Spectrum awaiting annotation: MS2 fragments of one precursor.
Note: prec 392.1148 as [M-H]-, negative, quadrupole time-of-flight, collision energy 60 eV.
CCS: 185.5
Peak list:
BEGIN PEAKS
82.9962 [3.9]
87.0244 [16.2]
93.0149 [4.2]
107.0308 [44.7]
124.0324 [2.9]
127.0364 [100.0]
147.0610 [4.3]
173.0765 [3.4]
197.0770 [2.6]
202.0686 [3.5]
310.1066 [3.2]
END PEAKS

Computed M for [M-H]-: 392.1148 + 1.0073 = 393.1221
Within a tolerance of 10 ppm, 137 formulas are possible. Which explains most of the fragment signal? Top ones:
C20H19ClF3N3 +0.3 ppm, 100%
C15H16F5N5O2 -0.9 ppm, 100%
C13H21F2N7OS2 +0.9 ppm, 100%
C20H21F2NO3S +2.7 ppm, 100%
NOTE: C20H21F2NO3S and C20H19ClF3N3 tie on coverage -> reporting C20H21F2NO3S (+2.7 ppm, RDBE 10)
Going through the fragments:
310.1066 C19H17FNS-, loss of CH3FO3
147.0610 C10H8F-, loss of C10H12FNO3S
127.0364 C7H5F2-, loss of C13H15NO3S
107.0308 C7H4F-, loss of C13H16FNO3S
93.0149 C6H2F-, loss of C14H18FNO3S
87.0244 C7H3-, loss of C13H17F2NO3S
82.9962 C4H3S-, loss of C16H17F2NO3
Substructure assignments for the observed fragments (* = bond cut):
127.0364 *Cc1ccc(F)cc1F
82.9962 *c1ccsc1*
Confirmed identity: 3-({3-[(2,4-difluorophenyl)methyl]-3-hydroxy-8-azabicyclo[3.2.1]octan-8-yl}methyl)thiophene-2-carboxylic acid, C20H21F2NO3S, O=C(O)c1sccc1CN1C2CCC1CC(O)(Cc1ccc(F)cc1F)C2
